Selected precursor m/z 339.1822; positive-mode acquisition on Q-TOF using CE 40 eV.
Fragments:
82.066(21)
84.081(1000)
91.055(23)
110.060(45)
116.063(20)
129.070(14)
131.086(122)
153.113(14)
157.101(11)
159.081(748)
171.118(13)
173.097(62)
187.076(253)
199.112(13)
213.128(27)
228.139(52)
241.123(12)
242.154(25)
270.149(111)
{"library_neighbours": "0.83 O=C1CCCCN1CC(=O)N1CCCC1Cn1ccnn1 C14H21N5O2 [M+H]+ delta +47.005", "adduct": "[M+H]+", "formula": "C19H22N4O2", "fragments": "187.076 C12H11O2+; 159.081 C11H11O+; 84.081 C5H10N+", "diagnostic_ions": "84.081 = tetrahydropyridinium (piperidine type)", "smiles": "Cc1ccc2c(CC(=O)N3CCCC(n4cncn4)C3)coc2c1C", "name": "2-(6,7-dimethyl-1-benzofuran-3-yl)-1-[3-(1H-1,2,4-triazol-1-yl)piperidin-1-yl]ethan-1-one"}
